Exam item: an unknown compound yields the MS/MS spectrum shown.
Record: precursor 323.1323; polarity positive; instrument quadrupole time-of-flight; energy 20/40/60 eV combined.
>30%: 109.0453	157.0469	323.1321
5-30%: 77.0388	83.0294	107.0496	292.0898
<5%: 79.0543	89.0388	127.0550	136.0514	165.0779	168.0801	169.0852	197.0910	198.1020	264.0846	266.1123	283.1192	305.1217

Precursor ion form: [M+H]+
Theoretical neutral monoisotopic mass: 322.1241
Fragment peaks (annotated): 157.0469 C8H7F2O+; 109.0453 C7H6F+; 107.0496 C7H7O+
Interpret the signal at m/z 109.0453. C7H6F+
What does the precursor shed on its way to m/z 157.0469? C7H10N4O
Motif-indicating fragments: 77.0388 = phenyl
Molecular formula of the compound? C15H16F2N4O2
Compound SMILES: c1(C(=O)NC)ccc(N(C)Cc2cccc(OC(F)F)c2)nn1
